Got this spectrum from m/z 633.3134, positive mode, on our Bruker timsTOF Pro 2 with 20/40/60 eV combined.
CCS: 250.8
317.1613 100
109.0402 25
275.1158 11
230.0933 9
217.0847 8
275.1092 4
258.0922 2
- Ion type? [2M+H]+
- What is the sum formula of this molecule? C16H20N4O3
- Structure, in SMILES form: CC(C)NC(=O)COc1ccc(NC(=O)c2cnn(C)c2)cc1
